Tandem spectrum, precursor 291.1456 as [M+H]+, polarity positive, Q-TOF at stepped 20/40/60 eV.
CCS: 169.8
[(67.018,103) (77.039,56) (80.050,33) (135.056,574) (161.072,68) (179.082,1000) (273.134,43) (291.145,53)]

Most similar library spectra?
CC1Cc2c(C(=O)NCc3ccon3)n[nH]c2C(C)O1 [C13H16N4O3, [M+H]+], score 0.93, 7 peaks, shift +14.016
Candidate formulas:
C14H18N4O3 (+1.5 ppm), C13H22O7 (+6.1 ppm), C14H21ClF2N2 (+7.6 ppm), C12H17F3N4O (+9.9 ppm); 18 CHNOPSFCl formulas within 10 ppm
Chemical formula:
C14H18N4O3
Which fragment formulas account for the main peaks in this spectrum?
179.082 C9H11N2O2+; 135.056 C7H7N2O+; 67.018 C4H3O+
Which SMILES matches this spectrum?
Cc1cc(CNC(=O)c2n[nH]c3c2CC(C)OC3C)on1
